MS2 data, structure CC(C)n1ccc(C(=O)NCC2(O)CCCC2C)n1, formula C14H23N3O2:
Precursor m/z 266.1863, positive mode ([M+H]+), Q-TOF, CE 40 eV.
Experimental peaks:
| m/z | rel. int. | ion |
|---|---|---|
| 137.0715 | 999 | C7H9N2O+ |
| 95.0245 | 929 | C4H3N2O+ |
| 95.0877 | 206 |  |
| 93.0707 | 25 | C7H9+ |
